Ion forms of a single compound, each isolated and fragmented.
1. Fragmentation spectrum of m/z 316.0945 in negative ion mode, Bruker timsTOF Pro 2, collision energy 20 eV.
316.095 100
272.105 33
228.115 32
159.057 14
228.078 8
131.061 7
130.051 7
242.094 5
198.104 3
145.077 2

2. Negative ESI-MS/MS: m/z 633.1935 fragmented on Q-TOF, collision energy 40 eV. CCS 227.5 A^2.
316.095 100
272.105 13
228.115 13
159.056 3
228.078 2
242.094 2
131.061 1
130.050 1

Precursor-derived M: 317.1018 from 316.0945 as [M-H]-, 317.1004 from 633.1935 as [2M-H]-.
{"formula": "C15H15N3O5", "fragments": "from the [2M-H]- precursor, 316.095 C15H14N3O5-; 272.105 C14H14N3O3-; 228.115 C13H14N3O-", "smiles": "Cc1ccn2c(=O)c(C(=O)N3CCOC(C(=O)O)C3)cnc2c1", "name": "4-{8-methyl-4-oxo-4H-pyrido[1,2-a]pyrimidine-3-carbonyl}morpholine-2-carboxylic acid"}
